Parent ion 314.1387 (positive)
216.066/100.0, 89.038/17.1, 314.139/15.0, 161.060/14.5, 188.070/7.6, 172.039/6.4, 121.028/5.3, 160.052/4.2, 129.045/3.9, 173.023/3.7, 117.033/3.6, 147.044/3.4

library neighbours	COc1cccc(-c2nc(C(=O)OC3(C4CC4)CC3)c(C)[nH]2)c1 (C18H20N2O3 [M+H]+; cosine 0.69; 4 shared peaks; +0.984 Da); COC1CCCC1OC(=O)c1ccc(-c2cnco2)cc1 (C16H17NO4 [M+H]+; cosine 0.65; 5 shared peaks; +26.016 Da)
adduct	[M+H]+
formula	C18H19NO4
precursor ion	C18H20NO4+
fragments	216.066 C12H10NO3+, 188.070 C11H10NO2+, 173.023 C10H5O3+, 172.039 C10H6NO2+, 147.044 C9H7O2+, 121.028 C7H5O2+, 117.033 C8H5O+
rdbe	10
smiles	O=C(c1cc(=O)c2ccccc2o1)N1CCOC12CCCCC2
instrument	Orbitrap ID-X
collision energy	stepped or merged NCE 20/30/60
